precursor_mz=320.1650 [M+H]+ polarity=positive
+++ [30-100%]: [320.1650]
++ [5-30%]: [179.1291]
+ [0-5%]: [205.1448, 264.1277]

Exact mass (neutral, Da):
319.1579
Best-fit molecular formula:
C14H21N7S
Determine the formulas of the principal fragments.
205.1448 C11H17N4+, 179.1291 C9H15N4+
Notes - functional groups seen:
piperazine; pyrimidine
2D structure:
Cc1cc(N(C)C)nc(N2CCN(c3nnc(C)s3)CC2)n1
Which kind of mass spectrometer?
Orbitrap ID-X
Collision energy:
NCE 20%
